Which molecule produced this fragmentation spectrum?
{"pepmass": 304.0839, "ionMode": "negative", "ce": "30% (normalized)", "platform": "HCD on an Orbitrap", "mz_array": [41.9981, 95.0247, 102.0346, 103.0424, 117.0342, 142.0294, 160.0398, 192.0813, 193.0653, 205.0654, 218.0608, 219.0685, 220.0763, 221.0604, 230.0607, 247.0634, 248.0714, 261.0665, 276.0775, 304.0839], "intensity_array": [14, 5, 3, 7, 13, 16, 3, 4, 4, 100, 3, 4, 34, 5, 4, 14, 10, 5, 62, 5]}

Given [M-H]-, one obtains M = 304.0839 + 1.0073 = 305.0912 Da.
Mass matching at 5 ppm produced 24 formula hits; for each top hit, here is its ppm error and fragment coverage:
C8H12F5N5O2 +0.2 ppm, 95%
C16H11N5O2 -0.3 ppm, 100%
C8H13ClFN9O -1.3 ppm, 99%
C13H12FN5O3 -4.1 ppm, 100%
C7H20ClN5O4S -4.2 ppm, 94%
Tied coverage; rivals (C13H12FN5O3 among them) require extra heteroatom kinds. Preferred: C16H11N5O2, -0.3 ppm, RDBE 14.
So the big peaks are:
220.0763 C15H10NO-, loss of CN4O
142.0294 C9H4NO-, loss of C7H6N4O
117.0342 C8H5O-, loss of C8H5N5O
103.0424 C7H5N-, loss of C9H5N4O2
41.9981 CNO-, loss of C15H10N4O; cyanate
Interpreted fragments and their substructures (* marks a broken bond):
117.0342 *c1cc2ccccc2o1
Result: N-[3-(1H-1,2,3,4-tetrazol-5-yl)phenyl]-1-benzofuran-2-carboxamide | C16H11N5O2 | O=C(Nc1cccc(-c2nn[nH]n2)c1)c1cc2ccccc2o1
